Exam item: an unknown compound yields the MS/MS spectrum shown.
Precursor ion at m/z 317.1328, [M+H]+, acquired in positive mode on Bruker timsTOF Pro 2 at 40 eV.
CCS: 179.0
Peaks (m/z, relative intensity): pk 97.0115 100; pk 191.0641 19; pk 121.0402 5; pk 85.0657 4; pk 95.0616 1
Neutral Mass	316.1245
Formula	C17H20N2O2S
Groups	amide, pyridine, thiophene
Smiles	O=C(CC1CCCCO1)N(Cc1ccsc1)c1cccnc1
